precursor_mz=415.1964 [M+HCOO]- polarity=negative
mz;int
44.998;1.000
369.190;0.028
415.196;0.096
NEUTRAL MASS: 370.1980
FORMULA: C18H25F3N4O
PRECURSOR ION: C19H26F3N4O3-
NAME: 1-{[2-(pyrrolidin-1-yl)pyridin-4-yl]methyl}-3-[4-(trifluoromethyl)cyclohexyl]urea
SMILES: O=C(NCc1ccnc(N2CCCC2)c1)NC1CCC(C(F)(F)F)CC1
INSTRUMENT: Orbitrap ID-X
COLLISION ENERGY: NCE 15/20/60 merged
